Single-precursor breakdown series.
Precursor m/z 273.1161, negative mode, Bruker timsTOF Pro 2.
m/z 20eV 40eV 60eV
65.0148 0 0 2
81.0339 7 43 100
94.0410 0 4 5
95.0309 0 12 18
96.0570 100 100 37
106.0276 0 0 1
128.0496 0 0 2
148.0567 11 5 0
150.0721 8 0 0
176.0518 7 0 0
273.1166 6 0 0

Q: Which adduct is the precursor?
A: [M-H]-
Q: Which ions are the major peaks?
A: 148.0567 C9H7FN-, 96.0570 C4H6N3-, 95.0309 C6H4F-
Q: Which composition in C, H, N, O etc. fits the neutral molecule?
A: C14H15FN4O
Q: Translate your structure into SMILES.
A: Cn1nccc1NC(=O)NC1CC1c1ccc(F)cc1
